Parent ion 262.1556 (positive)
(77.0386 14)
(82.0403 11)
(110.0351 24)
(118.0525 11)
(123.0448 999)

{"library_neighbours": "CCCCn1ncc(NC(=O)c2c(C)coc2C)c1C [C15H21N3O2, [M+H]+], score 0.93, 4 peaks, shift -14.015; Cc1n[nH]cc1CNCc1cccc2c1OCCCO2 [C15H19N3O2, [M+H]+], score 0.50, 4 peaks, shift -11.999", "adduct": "[M+H]+", "formula": "C14H19N3O2", "fragments": "123.0448 C7H7O2+", "smiles": "Cc1coc(C)c1C(=O)Nc1cnn(CC(C)C)c1", "instrument": "Bruker timsTOF Pro 2", "collision_energy": "60 eV", "ccs": "166.5"}
